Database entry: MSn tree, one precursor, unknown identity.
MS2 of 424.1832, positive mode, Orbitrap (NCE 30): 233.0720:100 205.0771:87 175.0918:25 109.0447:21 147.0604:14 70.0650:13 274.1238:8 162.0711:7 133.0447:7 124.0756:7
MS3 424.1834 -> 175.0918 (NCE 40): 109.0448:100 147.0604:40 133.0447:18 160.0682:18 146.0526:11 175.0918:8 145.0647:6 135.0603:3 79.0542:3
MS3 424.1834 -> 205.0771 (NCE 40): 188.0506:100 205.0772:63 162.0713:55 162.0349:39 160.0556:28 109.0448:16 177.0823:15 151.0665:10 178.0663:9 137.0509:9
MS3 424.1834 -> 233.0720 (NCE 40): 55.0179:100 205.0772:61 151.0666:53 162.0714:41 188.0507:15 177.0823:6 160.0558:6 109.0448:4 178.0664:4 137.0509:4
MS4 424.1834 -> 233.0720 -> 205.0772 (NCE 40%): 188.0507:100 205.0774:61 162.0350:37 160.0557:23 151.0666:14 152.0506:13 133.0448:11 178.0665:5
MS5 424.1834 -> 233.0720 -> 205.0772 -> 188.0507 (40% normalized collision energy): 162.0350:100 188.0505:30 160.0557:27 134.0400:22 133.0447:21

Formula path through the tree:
C24H24F2N3O2+ -(C12H12FN3O2)-> C12H12F+
C24H24F2N3O2+ -(C13H14FNO)-> C11H10FN2O+
C24H24F2N3O2+ -(C12H14FN)-> C12H10FN2O2+ -(CO)-> C11H10FN2O+ -(H3N)-> C11H7FNO+
The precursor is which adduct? [M+H-H2O]+
Formula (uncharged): C24H25F2N3O3
Tentative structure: Cc1cc(-c2noc(CCC(=O)N3CCCC3CC(O)c3ccc(F)cc3)n2)ccc1F
